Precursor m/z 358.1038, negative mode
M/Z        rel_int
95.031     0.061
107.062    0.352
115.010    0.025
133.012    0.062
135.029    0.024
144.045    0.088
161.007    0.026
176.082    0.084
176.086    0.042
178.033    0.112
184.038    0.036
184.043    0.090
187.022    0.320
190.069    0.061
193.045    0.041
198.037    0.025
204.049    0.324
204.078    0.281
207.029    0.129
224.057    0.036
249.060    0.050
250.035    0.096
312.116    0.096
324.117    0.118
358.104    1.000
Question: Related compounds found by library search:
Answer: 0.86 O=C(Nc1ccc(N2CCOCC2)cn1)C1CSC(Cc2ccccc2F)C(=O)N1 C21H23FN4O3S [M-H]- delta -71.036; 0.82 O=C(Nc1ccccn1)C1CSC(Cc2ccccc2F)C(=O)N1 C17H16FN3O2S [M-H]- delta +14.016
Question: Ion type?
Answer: [M-H]-
Question: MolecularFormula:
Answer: C18H18FN3O2S
Question: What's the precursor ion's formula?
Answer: C18H17FN3O2S-
Question: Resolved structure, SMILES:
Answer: Cc1ccc(NC(=O)C2CSC(Cc3ccccc3F)C(=O)N2)nc1
Question: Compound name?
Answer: 6-[(2-fluorophenyl)methyl]-N-(5-methylpyridin-2-yl)-5-oxothiomorpholine-3-carboxamide
Question: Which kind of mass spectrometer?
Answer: Bruker timsTOF Pro 2
Question: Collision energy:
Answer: 20/40/60 eV combined
Question: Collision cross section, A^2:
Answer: 190.3
